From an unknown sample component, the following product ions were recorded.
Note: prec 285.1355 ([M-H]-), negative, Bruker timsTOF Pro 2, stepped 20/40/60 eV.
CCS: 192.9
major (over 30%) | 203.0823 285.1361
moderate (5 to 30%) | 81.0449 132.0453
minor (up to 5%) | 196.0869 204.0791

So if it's [M-H]-, the molecule itself is 285.1355 + 1.0073 = 286.1428 Da.
Mass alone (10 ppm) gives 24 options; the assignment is C15H18N4O2, error -0.7 ppm, RDBE 9.
Fragment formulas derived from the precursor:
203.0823 C11H11N2O2-, loss of C4H6N2
132.0453 C8H6NO-, loss of C7H11N3O
81.0449 C4H5N2-, loss of C11H12N2O2
These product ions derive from N(CC)C(=O)c1ccc(C)c(NC(=O)c2cncn2C)c1, molecular formula C15H18N4O2.
